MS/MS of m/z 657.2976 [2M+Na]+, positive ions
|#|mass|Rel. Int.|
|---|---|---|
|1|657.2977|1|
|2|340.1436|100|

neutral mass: 317.1540
formula: C17H20FN3O2
fragments: 340.1436 C17H20FN3NaO2+
instrument: Bruker timsTOF Pro 2
collision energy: 20 eV
ccs: 258.4
